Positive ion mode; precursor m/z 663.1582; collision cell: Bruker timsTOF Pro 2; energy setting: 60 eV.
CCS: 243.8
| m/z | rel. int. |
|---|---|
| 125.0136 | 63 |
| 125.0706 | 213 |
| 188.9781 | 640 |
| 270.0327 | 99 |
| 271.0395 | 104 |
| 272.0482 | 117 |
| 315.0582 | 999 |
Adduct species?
[2M+H]+
What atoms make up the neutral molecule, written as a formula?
C13H18ClN3O3S
Assign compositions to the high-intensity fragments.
125.0706 C6H9N2O+
Q: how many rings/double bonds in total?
6
Any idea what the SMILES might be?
Cc1cc(Cl)ccc1S(=O)(=O)NCC1CCN(C(N)=O)C1
